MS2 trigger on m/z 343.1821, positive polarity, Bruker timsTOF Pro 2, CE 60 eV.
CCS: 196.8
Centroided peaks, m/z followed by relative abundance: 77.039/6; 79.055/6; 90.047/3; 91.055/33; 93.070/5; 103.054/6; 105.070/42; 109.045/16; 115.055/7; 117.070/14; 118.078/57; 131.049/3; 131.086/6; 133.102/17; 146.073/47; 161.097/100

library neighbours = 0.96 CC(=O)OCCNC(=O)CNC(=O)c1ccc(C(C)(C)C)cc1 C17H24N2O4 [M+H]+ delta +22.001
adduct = [M+H]+
formula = C20H23FN2O2
fragments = 118.078 C9H10+, 109.045 C7H6F+, 91.055 C7H7+
smiles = CC(C)(C)c1ccc(C(=O)NCC(=O)NCc2ccc(F)cc2)cc1
name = 2-[(4-tert-butylphenyl)formamido]-N-[(4-fluorophenyl)methyl]acetamide
